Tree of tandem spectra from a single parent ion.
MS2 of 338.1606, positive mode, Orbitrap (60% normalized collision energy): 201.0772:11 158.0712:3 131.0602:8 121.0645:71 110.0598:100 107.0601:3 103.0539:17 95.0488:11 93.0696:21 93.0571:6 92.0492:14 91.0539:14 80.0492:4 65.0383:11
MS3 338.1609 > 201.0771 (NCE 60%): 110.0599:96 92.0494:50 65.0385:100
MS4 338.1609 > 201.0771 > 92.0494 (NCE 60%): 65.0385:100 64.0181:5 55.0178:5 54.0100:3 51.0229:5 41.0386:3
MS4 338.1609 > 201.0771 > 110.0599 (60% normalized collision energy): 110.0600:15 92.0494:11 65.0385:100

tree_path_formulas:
C18H20N5O2+ -(C8H11NO)-> C10H9N4O+ -(C4H3N3O)-> C6H6N+
Adduct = [M+H]+
Formula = C18H19N5O2
Smiles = O=C(NCCc1ccc(O)cc1)Nc1ccn(Cc2ccccn2)n1
